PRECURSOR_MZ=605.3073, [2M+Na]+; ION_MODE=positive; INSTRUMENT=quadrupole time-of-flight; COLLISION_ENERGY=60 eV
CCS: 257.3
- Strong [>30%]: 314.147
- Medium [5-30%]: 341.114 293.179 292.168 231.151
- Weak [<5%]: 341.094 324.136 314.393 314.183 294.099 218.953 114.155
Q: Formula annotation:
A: C15H21N3O3
Q: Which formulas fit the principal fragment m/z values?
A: 314.147 C15H21N3NaO3+; 231.151 C14H19N2O+
Q: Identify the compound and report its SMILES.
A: CCC1CCC2(CC1)NC(=O)N(Cc1cc(C)on1)C2=O
